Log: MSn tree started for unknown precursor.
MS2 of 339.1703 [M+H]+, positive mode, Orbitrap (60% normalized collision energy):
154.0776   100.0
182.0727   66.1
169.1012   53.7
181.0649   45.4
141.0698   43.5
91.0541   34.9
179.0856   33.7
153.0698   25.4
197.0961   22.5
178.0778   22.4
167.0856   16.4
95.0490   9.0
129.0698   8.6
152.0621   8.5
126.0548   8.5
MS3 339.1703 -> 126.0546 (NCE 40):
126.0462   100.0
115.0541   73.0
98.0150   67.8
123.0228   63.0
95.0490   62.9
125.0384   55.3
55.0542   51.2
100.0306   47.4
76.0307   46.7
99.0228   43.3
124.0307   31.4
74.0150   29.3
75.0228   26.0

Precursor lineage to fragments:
C20H23N2O3+ -(C14H15NO)-> C6H8NO2+
{"formula": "C20H22N2O3", "smiles": "Cc1ccc(Oc2ccccc2CNC(=O)C2CCNC(=O)C2)cc1"}
